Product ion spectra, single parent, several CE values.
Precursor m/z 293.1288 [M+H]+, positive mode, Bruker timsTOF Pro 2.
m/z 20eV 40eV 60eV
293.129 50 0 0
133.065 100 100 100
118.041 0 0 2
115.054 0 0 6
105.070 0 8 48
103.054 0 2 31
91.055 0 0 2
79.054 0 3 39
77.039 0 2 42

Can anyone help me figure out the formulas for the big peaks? 133.065 C9H9O+; 105.070 C8H9+; 103.054 C8H7+; 79.054 C6H7+; 77.039 C6H5+
What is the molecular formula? C18H16N2O2
What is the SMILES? O=c1[nH]c(CCc2ccc3c(c2)CCO3)nc2ccccc12
Molecule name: 2-[2-(2,3-dihydro-1-benzofuran-5-yl)ethyl]-3,4-dihydroquinazolin-4-one
